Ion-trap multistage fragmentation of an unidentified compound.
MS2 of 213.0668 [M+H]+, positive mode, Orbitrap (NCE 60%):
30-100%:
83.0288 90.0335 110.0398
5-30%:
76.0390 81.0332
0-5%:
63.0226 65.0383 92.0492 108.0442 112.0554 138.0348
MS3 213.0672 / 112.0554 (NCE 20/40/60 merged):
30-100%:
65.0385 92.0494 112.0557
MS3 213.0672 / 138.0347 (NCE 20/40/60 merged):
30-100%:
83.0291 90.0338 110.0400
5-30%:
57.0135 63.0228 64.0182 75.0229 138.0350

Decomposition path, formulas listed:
C9H10FN2O3+, minus C3H3NO3 gives C6H7FN+
C9H10FN2O3+, minus C2H5NO2 gives C7H5FNO+
What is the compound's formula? C9H9FN2O3. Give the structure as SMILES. O=C(O)CNC(=O)Nc1ccccc1F.
